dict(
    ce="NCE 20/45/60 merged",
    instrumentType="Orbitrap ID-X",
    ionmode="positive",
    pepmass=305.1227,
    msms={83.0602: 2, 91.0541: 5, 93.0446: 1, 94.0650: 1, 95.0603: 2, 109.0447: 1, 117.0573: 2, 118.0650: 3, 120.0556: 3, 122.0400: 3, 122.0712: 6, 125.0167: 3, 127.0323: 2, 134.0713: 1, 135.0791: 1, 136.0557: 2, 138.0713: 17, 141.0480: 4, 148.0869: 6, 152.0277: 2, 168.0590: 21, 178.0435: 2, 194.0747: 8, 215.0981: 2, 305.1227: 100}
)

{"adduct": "[M+H]+", "formula": "C15H17FN4S", "smiles": "c1ccc(F)c(N2CCN(c3ccnc(SC)n3)CC2)c1"}
